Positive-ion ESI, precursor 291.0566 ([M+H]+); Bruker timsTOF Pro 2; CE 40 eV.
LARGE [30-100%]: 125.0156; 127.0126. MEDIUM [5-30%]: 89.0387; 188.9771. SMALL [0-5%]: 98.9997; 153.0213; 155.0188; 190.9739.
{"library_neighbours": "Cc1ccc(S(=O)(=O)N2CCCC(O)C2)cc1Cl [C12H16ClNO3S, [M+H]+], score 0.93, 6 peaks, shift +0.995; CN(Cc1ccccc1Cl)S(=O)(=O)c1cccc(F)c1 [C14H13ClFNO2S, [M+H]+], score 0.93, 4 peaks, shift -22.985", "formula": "C11H15ClN2O3S", "fragments": "188.9771 C7H6ClO2S+; 125.0156 C7H6Cl+; 89.0387 C7H5+", "groups": "amide, sulfonamide, benzene ring, aryl chloride", "smiles": "CNC(=O)CN(C)S(=O)(=O)c1ccc(Cl)cc1C"}
